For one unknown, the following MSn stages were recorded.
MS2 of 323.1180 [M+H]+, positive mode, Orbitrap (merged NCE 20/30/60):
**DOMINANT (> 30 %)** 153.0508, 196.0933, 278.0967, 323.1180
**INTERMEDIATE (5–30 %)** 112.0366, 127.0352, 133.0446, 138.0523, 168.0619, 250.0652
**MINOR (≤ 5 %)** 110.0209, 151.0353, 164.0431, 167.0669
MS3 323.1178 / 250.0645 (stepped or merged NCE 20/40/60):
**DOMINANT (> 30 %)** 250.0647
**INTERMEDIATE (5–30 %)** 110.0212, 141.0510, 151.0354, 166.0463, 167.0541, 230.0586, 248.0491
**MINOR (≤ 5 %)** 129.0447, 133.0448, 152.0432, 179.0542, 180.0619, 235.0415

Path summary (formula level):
C14H16F5N2O+, minus C3H7NO gives C11H9F5N+
Which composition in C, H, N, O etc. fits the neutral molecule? C14H15F5N2O
Give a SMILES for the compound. NC1CCC(c2cccc(F)c2F)CN(CC(F)(F)F)C1=O
